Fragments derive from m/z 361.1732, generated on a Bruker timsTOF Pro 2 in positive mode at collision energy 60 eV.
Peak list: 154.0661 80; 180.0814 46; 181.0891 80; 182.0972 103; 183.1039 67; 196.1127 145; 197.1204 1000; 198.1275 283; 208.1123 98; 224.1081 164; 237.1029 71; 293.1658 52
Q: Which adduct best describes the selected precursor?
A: [M+H]+
Q: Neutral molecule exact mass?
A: 360.1649
Q: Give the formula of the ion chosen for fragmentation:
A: C20H23F2N2O2+
Q: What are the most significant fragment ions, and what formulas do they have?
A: 208.1123 C15H14N+; 197.1204 C14H15N+; 183.1039 C13H13N+; 181.0891 C13H11N+
Q: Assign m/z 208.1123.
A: C15H14N+
Q: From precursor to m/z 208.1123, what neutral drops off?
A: C5H9F2NO2
Q: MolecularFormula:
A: C20H22F2N2O2
Q: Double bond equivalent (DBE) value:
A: 10
Q: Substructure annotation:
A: amide; benzene ring; pyridine; pyrrolidine
Q: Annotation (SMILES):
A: C1C(OC(F)F)CCN1C(=O)c1cc(C2CC2)nc2cc(C)cc(C)c12
